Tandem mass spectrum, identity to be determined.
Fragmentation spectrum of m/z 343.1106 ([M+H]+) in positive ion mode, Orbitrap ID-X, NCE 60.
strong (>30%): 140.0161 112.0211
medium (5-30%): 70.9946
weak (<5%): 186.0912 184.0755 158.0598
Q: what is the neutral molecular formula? C18H18N2O3S
Structural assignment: C(=O)(c1sc(C)nc1C)N1CCCC2(C1)OC(=O)c1ccccc12
